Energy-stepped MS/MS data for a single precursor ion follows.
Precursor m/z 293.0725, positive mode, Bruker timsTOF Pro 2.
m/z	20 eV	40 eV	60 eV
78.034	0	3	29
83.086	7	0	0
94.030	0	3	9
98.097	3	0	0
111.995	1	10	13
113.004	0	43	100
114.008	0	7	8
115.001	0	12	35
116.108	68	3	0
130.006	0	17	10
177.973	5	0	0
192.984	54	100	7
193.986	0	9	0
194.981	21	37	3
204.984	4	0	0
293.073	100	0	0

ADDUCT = [M+H]+
FRAGMENTS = 192.984 C5H6ClN2O2S+; 116.108 C6H14NO+; 111.995 C5H3ClN+; 78.034 C5H4N+
FORMULA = C11H17ClN2O3S
SMILES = CCC(C)C(CO)NS(=O)(=O)c1cncc(Cl)c1
